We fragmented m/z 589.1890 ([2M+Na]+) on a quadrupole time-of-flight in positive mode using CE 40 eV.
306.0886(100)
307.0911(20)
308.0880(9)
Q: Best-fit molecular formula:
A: C12H17N3O3S
Q: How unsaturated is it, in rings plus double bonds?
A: 6
